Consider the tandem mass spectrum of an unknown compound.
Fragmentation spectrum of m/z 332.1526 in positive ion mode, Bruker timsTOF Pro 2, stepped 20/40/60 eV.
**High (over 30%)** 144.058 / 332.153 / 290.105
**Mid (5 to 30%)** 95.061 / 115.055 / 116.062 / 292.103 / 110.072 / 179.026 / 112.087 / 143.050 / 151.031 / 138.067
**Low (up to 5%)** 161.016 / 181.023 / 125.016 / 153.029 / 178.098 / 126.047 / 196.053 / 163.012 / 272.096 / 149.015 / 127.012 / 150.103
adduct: [M+H]+
diagnostic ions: 125.016 = chlorobenzyl
formula: C18H22ClN3O
rdbe: 9
smiles: Cc1nn(C(C)C)c(C)c1NC(=O)C1CC1c1ccc(Cl)cc1
name: 2-(4-chlorophenyl)-N-[3,5-dimethyl-1-(propan-2-yl)-1H-pyrazol-4-yl]cyclopropane-1-carboxamide
